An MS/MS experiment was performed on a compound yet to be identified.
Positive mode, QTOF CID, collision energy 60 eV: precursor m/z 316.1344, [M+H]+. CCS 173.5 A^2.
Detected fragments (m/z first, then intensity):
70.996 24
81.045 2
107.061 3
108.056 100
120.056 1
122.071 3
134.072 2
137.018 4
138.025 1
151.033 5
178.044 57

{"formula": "C14H17N7S", "smiles": "Cn1ccc(-c2nc(CN3CCCC3c3ncn[nH]3)cs2)n1"}
